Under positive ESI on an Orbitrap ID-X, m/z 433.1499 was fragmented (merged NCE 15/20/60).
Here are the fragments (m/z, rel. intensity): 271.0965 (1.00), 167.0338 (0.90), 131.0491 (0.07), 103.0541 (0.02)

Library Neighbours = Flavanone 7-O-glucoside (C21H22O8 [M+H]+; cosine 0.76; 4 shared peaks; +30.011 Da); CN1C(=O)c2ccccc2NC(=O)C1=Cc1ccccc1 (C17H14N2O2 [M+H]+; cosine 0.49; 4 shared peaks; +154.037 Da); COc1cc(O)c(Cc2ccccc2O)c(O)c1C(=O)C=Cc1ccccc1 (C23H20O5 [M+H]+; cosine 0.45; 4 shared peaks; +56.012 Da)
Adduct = [M+H]+
Candidate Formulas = C15H30ClN2O8P (-0.5 ppm), C22H24O9 (+1.4 ppm), C16H28ClF6O2P (+1.5 ppm), C18H28F4O3S2 (+2.4 ppm), C10H24F4N6O6S (+2.8 ppm); 116 CHNOPSFCl formulas within 5 ppm
Formula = C22H24O9
Neutral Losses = C6H10O5 (an anhydrohexose) to 271.0965
Name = 5-MethoxyPinocembroside
Smiles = COc1cc(OC2OC(CO)C(O)C(O)C2O)cc2c1C(=O)CC(c1ccccc1)O2
